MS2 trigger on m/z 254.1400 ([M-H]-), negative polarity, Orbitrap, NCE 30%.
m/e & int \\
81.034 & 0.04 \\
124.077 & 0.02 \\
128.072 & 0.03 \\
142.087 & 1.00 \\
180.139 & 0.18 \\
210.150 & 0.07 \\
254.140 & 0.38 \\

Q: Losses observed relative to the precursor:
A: CO2 (carbon dioxide) to 210.150
Q: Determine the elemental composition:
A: C13H21NO4
Q: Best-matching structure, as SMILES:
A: N1(C(=O)CC2CCCO2)CCC(CC(=O)O)CC1
